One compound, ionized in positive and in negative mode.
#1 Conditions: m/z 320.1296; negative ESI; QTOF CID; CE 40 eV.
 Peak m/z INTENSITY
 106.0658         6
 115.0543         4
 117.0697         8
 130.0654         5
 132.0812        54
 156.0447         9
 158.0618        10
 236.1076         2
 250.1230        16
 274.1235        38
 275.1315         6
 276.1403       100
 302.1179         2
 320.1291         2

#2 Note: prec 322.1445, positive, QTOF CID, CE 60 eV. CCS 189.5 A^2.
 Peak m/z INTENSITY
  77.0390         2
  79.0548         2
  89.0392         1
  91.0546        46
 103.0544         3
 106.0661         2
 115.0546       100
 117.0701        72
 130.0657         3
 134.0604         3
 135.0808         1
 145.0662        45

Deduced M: 321.1369 from 320.1296 as [M-H]-; 321.1372 from 322.1445 as [M+H]+.
formula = C20H19NO3
fragments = from the [M-H]- precursor, 276.1403 C19H18NO-, 274.1235 C19H16NO-, 250.1230 C17H16NO-, 158.0618 C10H8NO-, 132.0812 C9H10N-
smiles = O=C(Nc1ccc(C2CC2C(=O)O)cc1)c1ccc2c(c1)CCC2
